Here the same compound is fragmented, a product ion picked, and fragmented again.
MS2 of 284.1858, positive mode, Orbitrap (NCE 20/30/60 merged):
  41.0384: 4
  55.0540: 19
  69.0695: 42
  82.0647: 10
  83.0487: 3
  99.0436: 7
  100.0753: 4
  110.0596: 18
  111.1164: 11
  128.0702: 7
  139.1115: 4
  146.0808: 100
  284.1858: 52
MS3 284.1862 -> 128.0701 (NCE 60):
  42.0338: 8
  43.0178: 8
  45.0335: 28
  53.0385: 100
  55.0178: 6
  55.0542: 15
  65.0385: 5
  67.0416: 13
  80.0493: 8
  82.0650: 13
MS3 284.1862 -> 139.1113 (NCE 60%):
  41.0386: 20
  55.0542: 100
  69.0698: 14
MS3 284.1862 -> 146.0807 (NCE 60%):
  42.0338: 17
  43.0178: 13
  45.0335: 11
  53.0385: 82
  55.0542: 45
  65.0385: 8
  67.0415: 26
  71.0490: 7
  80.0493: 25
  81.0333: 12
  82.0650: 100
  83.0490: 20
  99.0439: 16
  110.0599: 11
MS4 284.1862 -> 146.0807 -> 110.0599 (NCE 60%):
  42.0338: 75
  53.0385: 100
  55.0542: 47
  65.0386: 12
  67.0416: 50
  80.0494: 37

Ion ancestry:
C15H26NO4+ -(C9H16O2)-> C6H10NO2+
C15H26NO4+ -(C6H11NO3)-> C9H15O+
C15H26NO4+ -(C9H14O)-> C6H12NO3+ -(H4O2)-> C6H8NO+
Which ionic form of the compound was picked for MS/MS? [M+H]+. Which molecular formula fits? C15H25NO4. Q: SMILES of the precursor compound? O=C(CC1CCCCCC1)N1CCC(O)(C(=O)O)CC1.
